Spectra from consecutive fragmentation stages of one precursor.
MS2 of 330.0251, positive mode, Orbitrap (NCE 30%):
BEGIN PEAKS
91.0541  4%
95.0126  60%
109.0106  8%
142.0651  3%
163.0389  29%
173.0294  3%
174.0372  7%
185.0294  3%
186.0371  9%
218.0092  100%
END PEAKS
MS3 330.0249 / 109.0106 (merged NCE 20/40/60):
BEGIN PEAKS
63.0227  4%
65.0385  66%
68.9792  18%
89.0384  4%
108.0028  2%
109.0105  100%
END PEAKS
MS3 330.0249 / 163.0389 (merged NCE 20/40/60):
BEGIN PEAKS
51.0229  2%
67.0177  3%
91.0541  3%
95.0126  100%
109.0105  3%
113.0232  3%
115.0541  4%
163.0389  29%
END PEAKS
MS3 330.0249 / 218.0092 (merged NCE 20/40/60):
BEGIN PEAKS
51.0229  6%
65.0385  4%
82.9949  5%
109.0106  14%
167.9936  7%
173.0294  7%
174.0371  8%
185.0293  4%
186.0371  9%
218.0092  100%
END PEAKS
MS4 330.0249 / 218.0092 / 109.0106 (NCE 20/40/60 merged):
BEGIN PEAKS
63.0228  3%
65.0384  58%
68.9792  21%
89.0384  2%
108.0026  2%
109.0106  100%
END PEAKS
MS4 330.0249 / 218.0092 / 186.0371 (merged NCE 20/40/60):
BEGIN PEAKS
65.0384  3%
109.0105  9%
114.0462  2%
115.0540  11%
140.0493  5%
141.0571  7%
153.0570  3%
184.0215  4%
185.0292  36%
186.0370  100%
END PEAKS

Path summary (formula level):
C16H12NO3S2+, minus C7H5NS2 gives C9H7O3+
C16H12NO3S2+, minus C5H4O3 gives C11H8NS2+, minus S gives C11H8NS+
Which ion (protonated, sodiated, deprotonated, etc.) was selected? [M+H]+. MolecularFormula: C16H11NO3S2. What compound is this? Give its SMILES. O=C(OCC#CCSc1nc2ccccc2s1)c1ccco1.
